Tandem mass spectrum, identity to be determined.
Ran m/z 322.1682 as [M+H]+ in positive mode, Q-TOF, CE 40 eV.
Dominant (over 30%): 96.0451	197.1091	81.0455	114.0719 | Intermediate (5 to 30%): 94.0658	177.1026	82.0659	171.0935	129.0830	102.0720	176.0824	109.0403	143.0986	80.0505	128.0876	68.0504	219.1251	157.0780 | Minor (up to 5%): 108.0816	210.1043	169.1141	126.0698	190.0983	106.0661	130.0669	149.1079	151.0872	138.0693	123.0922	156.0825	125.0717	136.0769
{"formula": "C15H20FN5O2", "groups": "amide, tertiary amine, pyrrolidine, pyrazole", "smiles": "Cc1cc(CN2CC(F)CC2CNC(=O)Cn2cccn2)on1"}
